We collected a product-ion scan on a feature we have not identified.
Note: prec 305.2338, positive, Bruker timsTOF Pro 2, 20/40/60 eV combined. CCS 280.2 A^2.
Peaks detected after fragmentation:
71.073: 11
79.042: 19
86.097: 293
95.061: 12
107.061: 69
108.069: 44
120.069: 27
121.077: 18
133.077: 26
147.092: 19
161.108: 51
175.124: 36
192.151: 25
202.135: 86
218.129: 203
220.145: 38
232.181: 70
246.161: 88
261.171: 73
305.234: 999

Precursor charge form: [M+H]+. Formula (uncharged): C17H28N4O. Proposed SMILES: c1cnccc1N1CCC(CNC(=O)C(CC)N(C)C)CC1. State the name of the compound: 2-(dimethylamino)-N-{[1-(pyridin-4-yl)piperidin-4-yl]methyl}butanamide.
